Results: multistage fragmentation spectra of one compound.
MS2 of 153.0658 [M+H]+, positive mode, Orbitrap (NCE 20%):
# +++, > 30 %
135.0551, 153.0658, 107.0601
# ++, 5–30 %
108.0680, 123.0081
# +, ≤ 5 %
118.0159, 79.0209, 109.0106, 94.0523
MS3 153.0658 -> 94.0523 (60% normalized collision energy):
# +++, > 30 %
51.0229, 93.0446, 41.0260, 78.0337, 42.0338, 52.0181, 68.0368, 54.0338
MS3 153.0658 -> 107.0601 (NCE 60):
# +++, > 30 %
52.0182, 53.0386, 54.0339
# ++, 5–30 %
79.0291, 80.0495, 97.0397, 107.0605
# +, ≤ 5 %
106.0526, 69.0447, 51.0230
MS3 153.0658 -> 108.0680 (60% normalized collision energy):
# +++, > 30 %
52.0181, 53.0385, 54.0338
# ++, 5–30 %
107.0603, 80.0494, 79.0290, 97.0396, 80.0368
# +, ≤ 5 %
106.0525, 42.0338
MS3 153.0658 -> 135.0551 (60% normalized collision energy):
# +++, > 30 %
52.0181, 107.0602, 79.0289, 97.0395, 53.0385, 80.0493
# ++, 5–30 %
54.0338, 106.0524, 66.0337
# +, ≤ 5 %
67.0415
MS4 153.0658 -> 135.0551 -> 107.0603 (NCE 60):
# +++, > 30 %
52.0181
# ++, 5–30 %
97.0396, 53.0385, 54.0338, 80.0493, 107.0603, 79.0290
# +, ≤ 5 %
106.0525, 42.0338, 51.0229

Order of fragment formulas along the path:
C7H9N2O2+ -(C2H3O2)-> C5H6N2+
C7H9N2O2+ -(CH2O2)-> C6H7N2+
C7H9N2O2+ -(CHO2)-> C6H8N2+
C7H9N2O2+ -(H2O)-> C7H7N2O+ -(CO)-> C6H7N2+
1. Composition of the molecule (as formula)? C7H8N2O2
2. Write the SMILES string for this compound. c1cncc(CCC(=O)O)n1
3. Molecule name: 3-(Pyrazin-2-yl)propanoic acid
